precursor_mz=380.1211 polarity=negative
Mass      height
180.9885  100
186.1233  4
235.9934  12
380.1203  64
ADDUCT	[M-H]-
NEUTRAL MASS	381.1278
CANDIDATE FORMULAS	C18H24ClN3O2S (+1.6 ppm), C16H23N5O2S2 (-2.5 ppm), C14H20ClN9S (+8.6 ppm); 115 CHNOPSFCl formulas within 10 ppm
FORMULA	C18H24ClN3O2S
PRECURSOR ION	C18H23ClN3O2S-
FRAGMENTS	235.9934 C11H7ClNOS-, 186.1233 C8H16N3O2-, 180.9885 C9H6ClS-
SMILES	Cc1c(CNC(=O)N2CCN(CC(C)O)CC2)sc2ccc(Cl)cc12
NAME	N-[(5-chloro-3-methyl-1-benzothiophen-2-yl)methyl]-4-[(2R)-2-hydroxypropyl]piperazine-1-carboxamide
INSTRUMENT	Bruker timsTOF Pro 2
COLLISION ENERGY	20/40/60 eV combined
CCS	200.4
